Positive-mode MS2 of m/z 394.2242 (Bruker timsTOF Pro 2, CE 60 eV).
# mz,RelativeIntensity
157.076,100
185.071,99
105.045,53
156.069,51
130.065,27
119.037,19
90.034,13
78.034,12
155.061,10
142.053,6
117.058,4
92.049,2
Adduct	[M+H]+
Precursor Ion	C22H28N5O2+
Formula	C22H27N5O2
Rdbe	12
Groups	amide, pyridine, imidazole
Smiles	CC(C)c1nc(C2CCCCCN2C(=O)c2nc(C3CC3)n3ccccc23)no1
